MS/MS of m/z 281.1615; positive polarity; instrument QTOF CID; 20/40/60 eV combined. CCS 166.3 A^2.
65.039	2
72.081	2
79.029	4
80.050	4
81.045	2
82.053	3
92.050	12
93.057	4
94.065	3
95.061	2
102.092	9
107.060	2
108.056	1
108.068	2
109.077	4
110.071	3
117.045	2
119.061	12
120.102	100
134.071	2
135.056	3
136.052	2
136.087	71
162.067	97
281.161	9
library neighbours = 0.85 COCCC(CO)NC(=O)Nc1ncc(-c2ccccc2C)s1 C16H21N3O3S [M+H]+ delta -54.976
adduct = [M+H]+
formula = C13H20N4O3
name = 1-(6-cyclopropylpyridazin-3-yl)-3-[3-hydroxy-2-(hydroxymethyl)-2-methylpropyl]urea
smiles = CC(CO)(CO)CNC(=O)Nc1ccc(C2CC2)nn1
